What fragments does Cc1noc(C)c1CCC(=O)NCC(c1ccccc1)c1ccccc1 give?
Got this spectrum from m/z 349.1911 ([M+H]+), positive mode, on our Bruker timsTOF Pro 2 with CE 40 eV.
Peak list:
Mz: [77.0388, 82.0656, 103.0547, 110.0606, 120.0812, 141.0703, 152.0700, 153.0714, 165.0705, 166.0783, 178.0785, 179.0862, 181.1019]
abundance: [2, 2, 34, 29, 17, 3, 8, 9, 30, 68, 3, 16, 100]
annotation: ["C6H5+", "C5H8N+", "C8H7+", "C6H8NO+", "C8H10N+", null, "C8H10NO2+", null, "C13H9+", "C13H10+", "C14H10+", "C14H11+", "C14H13+"]
Collision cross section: 181.6
